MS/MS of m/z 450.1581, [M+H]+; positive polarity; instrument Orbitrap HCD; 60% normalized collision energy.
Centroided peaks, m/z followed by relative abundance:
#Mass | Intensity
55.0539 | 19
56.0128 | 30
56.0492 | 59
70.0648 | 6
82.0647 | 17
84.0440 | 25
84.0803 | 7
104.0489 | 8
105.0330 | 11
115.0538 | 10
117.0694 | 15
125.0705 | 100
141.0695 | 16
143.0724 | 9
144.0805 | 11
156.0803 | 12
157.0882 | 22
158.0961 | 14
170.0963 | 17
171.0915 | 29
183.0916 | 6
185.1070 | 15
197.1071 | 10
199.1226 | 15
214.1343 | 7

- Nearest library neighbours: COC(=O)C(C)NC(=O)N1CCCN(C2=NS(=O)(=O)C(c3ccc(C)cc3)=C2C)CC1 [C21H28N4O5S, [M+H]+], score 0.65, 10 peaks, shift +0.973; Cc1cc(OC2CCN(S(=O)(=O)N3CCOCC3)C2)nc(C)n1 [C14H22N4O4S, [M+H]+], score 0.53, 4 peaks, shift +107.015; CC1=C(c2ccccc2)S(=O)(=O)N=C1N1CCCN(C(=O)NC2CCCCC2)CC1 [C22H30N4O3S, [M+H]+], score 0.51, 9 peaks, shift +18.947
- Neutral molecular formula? C23H23N5O3S
- Give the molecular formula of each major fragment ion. 125.0705 C6H9N2O+, 56.0492 C3H6N+, 56.0128 C2H2NO+
- Name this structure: N-(3-CYANOPHENYL)-4-(4-METHYL-1,1-DIOXIDO-5-PHENYL-3-ISOTHIAZOLYL)-1,4-DIAZEPANE-1-CARBOXAMIDE
- Structure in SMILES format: CC1=C(c2ccccc2)S(=O)(=O)N=C1N1CCCN(C(=O)Nc2cccc(C#N)c2)CC1
